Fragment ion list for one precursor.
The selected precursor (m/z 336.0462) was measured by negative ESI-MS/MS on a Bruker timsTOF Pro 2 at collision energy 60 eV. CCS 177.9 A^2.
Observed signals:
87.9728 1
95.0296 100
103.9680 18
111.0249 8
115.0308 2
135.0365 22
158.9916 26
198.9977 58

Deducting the [M-H]- adduct from the precursor gives 336.0462 + 1.0073 = 337.0535 Da.
Of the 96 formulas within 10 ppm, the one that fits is C14H12FN3O4S (+0.7 ppm, RDBE 10).
Can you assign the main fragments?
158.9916 C6H4FO2S-, loss of C8H7N3O2
95.0296 C6H4F-, loss of C8H7N3O4S
The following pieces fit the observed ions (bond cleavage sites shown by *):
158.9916 *S(=O)(=O)c1ccc(F)cc1
95.0296 *c1ccc(F)cc1
It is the C14H12FN3O4S compound drawn as Cc1cc(-c2nnc(NS(=O)(=O)c3ccc(F)cc3)o2)c(C)o1.
